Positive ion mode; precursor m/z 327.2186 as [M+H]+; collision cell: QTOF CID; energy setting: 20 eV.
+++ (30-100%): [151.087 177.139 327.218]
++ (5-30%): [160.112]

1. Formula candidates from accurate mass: C11H28ClFN8 (+1.1 ppm), C19H26N4O (+2.0 ppm), C19H34S2 (+3.5 ppm), C12H31N4O4P (+9.3 ppm); 20 CHNOPSFCl formulas within 10 ppm
2. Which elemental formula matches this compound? C19H26N4O
3. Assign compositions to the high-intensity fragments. 177.139 C11H17N2+; 160.112 C11H14N+; 151.087 C8H11N2O+
4. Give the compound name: 3-methyl-N-(1-phenylpiperidin-4-yl)-5-(propan-2-yl)-1H-pyrazole-4-carboxamide
5. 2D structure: Cc1n[nH]c(C(C)C)c1C(=O)NC1CCN(c2ccccc2)CC1
